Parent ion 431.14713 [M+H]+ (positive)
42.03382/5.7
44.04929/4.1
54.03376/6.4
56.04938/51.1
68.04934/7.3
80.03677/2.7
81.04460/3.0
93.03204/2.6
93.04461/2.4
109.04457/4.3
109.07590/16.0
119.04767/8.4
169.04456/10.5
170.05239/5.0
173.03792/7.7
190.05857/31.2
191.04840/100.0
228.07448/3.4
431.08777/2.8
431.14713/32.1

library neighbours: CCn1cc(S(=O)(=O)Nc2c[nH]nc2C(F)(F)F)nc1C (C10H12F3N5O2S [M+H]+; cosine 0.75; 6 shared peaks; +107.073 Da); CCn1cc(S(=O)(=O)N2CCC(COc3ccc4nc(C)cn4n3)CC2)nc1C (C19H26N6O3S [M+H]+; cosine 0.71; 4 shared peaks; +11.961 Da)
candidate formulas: C17H21F3N6O2S (-0.1 ppm), C10H25ClF2N6O8 (+1.9 ppm), C11H27Cl2F3N8S (-2.3 ppm), C17H19ClN10O2 (+4.1 ppm), C18H24ClFN4O5 (-4.8 ppm); 112 CHNOPSFCl formulas within 5 ppm
formula: C17H21F3N6O2S
smiles: CCn1cc(S(=O)(=O)N2CC3CN(c4nccc(C(F)(F)F)n4)CC3C2)nc1C
instrument: Orbitrap ID-X, MSn scans merged into one pseudo-MS2
collision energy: NCE 20/40/45/60 merged
